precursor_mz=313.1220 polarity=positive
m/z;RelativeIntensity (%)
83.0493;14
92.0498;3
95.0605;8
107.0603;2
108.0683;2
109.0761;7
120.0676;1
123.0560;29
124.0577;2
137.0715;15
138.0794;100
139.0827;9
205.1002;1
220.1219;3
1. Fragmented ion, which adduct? [M+H]+
2. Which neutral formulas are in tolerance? C14H26ClFS2 (-0.4 ppm), C14H20N2O4S (+1.1 ppm), C13H18FN4O2P (-1.3 ppm), C11H18F2N2O6 (+4.6 ppm), C13H23Cl2FN2O (-7.8 ppm); 51 CHNOPSFCl formulas within 10 ppm
3. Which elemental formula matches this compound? C14H20N2O4S
4. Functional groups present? amide; methoxy; aniline nitrogen; sulfonamide; benzene ring
5. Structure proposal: C(C)S(=O)(=O)Nc1ccc(NC(=O)C2CC2C)cc1OC
6. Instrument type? Bruker timsTOF Pro 2
7. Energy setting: 40 eV
8. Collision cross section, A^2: 180.7
